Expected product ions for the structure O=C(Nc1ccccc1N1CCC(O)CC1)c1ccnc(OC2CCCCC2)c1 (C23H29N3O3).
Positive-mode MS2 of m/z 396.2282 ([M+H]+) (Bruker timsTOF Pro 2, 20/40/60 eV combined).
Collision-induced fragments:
S (>30%) at m/z 396.2302 [C23H30N3O3+].
M (5-30%) at m/z 314.1511 [C17H20N3O3+], 296.1405 [C17H18N3O2+], 278.1299 [C17H16N3O+], 173.1080 [C11H13N2+], 169.0767 [C11H9N2+], 122.0241 [C6H4NO2+], 94.0290 [C5H4NO+].
W (<5%) at m/z 378.2191 [C23H28N3O2+], 224.0829 [C13H10N3O+].
Ion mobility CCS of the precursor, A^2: 209.4
